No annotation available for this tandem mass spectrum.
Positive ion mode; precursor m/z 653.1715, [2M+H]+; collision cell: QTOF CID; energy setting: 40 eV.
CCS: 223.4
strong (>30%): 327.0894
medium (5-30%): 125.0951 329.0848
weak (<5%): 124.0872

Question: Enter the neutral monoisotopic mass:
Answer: 326.0813
Question: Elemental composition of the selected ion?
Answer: C28H27F6N8S2+
Question: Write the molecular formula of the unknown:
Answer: C14H13F3N4S
Question: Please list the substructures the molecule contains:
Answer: nitrile, thioether, benzene ring, trifluoromethyl
Question: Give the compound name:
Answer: 4-{[(5-ethyl-4-methyl-4H-1,2,4-triazol-3-yl)methyl]sulfanyl}-2-(trifluoromethyl)benzonitrile
Question: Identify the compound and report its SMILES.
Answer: CCc1nnc(CSc2ccc(C#N)c(C(F)(F)F)c2)n1C
